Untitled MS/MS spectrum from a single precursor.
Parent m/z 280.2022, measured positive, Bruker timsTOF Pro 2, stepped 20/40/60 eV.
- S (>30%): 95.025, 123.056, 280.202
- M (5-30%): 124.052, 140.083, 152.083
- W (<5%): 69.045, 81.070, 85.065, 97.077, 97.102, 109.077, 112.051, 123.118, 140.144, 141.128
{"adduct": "[M+H]+", "neutral_mass": "279.1947", "formula": "C15H25N3O2", "smiles": "CCn1nccc1C(=O)NCC1CCOC1C(C)(C)C"}
